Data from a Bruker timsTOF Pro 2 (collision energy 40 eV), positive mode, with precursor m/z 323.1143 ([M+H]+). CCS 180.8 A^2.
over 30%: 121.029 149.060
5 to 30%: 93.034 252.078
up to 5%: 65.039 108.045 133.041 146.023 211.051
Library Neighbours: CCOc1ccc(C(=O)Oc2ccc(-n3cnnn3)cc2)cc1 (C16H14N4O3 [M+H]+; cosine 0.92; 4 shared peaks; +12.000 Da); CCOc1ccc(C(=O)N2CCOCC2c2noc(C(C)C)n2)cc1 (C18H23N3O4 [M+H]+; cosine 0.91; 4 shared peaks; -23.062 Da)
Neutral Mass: 322.1066
Formula: C17H14N4O3
Smiles: CCOc1ccc(-c2nnc(-c3cnc4onc(C)c4c3)o2)cc1
Name: 2-(4-ethoxyphenyl)-5-{3-methyl-[1,2]oxazolo[5,4-b]pyridin-5-yl}-1,3,4-oxadiazole
